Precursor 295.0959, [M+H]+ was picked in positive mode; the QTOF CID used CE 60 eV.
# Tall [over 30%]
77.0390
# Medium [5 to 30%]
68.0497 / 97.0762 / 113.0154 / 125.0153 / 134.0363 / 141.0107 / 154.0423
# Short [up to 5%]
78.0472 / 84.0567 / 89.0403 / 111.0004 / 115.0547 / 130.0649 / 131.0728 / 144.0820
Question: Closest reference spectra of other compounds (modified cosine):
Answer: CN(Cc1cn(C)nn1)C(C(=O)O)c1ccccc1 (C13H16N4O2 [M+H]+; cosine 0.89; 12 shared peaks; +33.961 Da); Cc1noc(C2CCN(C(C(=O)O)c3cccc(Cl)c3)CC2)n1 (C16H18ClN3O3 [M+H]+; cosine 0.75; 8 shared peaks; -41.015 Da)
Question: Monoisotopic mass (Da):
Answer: 294.0884
Question: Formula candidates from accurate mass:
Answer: C13H15ClN4O2 (+0.9 ppm), C12H15N4O3P (+1.5 ppm), C13H23ClOS2 (+2.5 ppm), C7H17ClF2N4O4 (-6.9 ppm), C8H17F3N2O4S (+8.5 ppm); 47 CHNOPSFCl formulas within 10 ppm
Question: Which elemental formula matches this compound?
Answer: C13H15ClN4O2
Question: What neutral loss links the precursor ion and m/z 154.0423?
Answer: C5H7N3O2
Question: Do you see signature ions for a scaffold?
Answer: 125.0153 = chlorobenzyl; 77.0390 = phenyl
Question: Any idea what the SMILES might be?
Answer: CN(Cc1cn(C)nn1)C(C(=O)O)c1cccc(Cl)c1
